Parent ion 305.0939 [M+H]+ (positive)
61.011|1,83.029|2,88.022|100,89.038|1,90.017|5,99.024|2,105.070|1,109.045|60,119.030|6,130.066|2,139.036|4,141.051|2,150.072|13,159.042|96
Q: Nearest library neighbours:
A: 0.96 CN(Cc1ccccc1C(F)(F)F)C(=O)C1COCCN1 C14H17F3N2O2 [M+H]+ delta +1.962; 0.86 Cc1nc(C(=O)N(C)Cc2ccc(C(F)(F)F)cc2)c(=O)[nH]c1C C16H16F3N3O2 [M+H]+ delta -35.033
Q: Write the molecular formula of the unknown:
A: C13H15F3N2OS
Q: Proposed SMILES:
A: CN(Cc1ccccc1C(F)(F)F)C(=O)C1CSCN1
Q: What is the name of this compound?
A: (4S)-N-methyl-N-{[2-(trifluoromethyl)phenyl]methyl}-1,3-thiazolidine-4-carboxamide
Q: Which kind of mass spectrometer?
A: Bruker timsTOF Pro 2
Q: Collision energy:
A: 60 eV
Q: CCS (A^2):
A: 163.0
